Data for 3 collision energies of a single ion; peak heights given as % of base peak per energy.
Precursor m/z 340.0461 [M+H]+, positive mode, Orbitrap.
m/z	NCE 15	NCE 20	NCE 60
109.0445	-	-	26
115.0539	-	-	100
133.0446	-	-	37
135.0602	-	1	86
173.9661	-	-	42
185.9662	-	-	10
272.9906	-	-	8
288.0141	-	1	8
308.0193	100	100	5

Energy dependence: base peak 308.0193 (C13H12BrFN3+) at low CE -> 115.0539 (C9H7+) at high CE.
Fragments	308.0193 C13H12BrFN3+, 173.9661 C4H5BrN3+, 135.0602 C9H8F+, 133.0446 C9H6F+, 115.0539 C9H7+, 109.0445 C7H6F+
Formula	C14H15BrFN3O
Smiles	c1(NCC(C)(OC)c2ccccc2F)ncc(Br)cn1
